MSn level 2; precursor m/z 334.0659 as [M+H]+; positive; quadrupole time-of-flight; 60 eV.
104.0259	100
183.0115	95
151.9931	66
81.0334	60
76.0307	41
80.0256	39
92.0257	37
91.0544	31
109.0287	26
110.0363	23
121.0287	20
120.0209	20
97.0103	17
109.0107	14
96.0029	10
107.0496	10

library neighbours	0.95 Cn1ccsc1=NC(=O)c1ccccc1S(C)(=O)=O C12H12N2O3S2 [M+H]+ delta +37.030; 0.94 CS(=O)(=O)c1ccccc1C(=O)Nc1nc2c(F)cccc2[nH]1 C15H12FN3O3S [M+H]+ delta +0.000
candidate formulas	C15H12FN3O3S (+0.8 ppm), C10H12F5N3O2S (+4.8 ppm), C11H12FN3O8 (-6.7 ppm); 85 CHNOPSFCl formulas within 10 ppm
formula	C15H12FN3O3S
smiles	CS(=O)(=O)c1ccccc1C(=O)Nc1nc2ccc(F)cc2[nH]1
